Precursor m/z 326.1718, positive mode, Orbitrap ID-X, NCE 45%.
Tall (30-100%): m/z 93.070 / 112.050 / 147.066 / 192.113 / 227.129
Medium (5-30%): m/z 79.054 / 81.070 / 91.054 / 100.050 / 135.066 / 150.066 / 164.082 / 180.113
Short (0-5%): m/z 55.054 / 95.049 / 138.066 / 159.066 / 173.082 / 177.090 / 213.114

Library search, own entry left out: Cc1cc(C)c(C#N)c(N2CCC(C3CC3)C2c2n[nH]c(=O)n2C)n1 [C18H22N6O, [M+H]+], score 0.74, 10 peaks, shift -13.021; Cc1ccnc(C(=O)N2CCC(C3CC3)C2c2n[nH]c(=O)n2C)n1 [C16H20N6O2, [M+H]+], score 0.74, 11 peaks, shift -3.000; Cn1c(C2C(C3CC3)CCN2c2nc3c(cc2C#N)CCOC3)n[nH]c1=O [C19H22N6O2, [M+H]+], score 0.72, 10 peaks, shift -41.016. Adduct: [M+H]+. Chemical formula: C16H19N7O. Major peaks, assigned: 227.129 C13H15N4+, 147.066 C7H7N4+, 93.070 C7H9+. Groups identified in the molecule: pyrrolidine. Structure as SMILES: C1CC1C1CCN(c2ncnn3cccc23)C1c1n[nH]c(=O)n1C.
